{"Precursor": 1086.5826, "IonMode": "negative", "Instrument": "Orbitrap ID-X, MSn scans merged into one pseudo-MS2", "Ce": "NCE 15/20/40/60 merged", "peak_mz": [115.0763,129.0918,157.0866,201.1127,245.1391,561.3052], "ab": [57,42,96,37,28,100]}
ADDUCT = [M+HCOO]-
FORMULA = C53H87NO19
RDBE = 11
CLASS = Carbohydrates and carbohydrate conjugates
SMILES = CCC1OC(=O)CC(OC(C)=O)C(C)C(OC2OC(C)C(OC3CC(C)(O)C(OC(=O)CC(C)C)C(C)O3)C(N(C)C)C2O)C(CC=O)CC(C)C(=O)C=CC(C)=CC1COC1OC(C)C(O)C(OC)C1OC
NAME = Tylvalosin
